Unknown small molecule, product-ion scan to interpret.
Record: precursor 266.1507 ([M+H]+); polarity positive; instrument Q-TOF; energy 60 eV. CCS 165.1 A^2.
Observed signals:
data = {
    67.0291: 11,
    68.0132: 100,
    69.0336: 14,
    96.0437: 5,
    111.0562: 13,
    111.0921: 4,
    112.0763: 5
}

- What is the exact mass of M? 265.1426
- Can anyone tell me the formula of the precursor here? C13H20N3O3+
- What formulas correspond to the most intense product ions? 111.0562 C5H7N2O+, 69.0336 C4H5O+, 68.0132 C3H2NO+
- Formula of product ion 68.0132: C3H2NO+
- What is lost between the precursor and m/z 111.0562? C8H13NO2
- Elemental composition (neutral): C13H19N3O3
- Rings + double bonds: 6
- Substructures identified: amide
- Write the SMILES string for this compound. CCc1noc(C)c1C(=O)NCCNC(=O)C1CC1
